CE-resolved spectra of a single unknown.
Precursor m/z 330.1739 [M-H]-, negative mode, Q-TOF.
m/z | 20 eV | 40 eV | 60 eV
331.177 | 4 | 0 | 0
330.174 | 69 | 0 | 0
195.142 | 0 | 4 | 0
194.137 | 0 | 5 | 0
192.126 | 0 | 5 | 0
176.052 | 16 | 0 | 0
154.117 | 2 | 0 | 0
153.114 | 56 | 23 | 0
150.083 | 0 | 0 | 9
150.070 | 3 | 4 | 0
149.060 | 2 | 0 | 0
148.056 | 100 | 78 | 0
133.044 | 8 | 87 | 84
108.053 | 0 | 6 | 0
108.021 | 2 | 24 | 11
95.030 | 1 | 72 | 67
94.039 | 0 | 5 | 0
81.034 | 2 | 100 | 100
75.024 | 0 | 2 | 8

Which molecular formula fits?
C17H22FN5O
Translate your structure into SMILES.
CN(C)CCn1cc(NC(=O)NC2CCc3cc(F)ccc32)cn1
